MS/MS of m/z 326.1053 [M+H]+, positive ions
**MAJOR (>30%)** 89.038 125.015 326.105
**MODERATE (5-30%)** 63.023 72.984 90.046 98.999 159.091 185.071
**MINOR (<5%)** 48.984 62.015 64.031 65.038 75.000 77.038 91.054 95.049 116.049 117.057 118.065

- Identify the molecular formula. C18H16ClN3O
- Looking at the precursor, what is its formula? C18H17ClN3O+
- Report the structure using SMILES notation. Cc1cc(C(=O)NCc2ccc(Cl)cc2)n(-c2ccccc2)n1
- Chemical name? N-[(4-CHLOROPHENYL)METHYL]-3-METHYL-1-PHENYL-1H-PYRAZOLE-5-CARBOXAMIDE
- Which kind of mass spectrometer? Orbitrap ID-X, MSn scans merged into one pseudo-MS2
- Collision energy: merged NCE 20/40/45/60
